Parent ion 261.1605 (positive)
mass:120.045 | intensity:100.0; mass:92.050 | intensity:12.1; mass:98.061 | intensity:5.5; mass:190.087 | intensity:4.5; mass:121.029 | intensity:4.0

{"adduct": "[M+H]+", "neutral_mass": "260.1525", "candidate_formulas": "C12H21FN2O3 (-1.5 ppm), C15H20N2O2 (+2.9 ppm), C10H20F4N2O (+7.9 ppm), C8H17FN8O (+8.8 ppm); 8 CHNOPSFCl formulas within 10 ppm", "formula": "C15H20N2O2", "fragments": "190.087 C11H12NO2+; 120.045 C7H6NO+; 98.061 C5H8NO+; 92.050 C6H6N+", "smiles": "CCCC(=O)Nc1ccc(C(=O)N2CCCC2)cc1", "instrument": "Bruker timsTOF Pro 2", "collision_energy": "40 eV", "ccs": "168.0"}
